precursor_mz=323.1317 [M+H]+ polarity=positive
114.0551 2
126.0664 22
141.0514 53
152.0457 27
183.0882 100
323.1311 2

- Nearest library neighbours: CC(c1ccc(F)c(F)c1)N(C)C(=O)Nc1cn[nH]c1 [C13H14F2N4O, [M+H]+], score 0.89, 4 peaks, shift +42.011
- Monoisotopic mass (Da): 322.1241
- Formulas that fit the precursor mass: C15H16F2N4O2 (+0.9 ppm), C12H20ClF5N2 (+2.8 ppm), C10H19FN6O3S (+6.5 ppm), C9H19ClN8O3 (-7.6 ppm), C12H20F2N4O2S (-9.6 ppm); 52 CHNOPSFCl formulas within 10 ppm
- Elemental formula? C15H16F2N4O2
- Product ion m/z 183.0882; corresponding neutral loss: C8H6F2
- Compound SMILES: COc1cc(NC(=O)N(C)C(C)c2ccc(F)c(F)c2)ncn1
- Instrument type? Bruker timsTOF Pro 2
- Collision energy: 20 eV
- CCS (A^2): 171.1
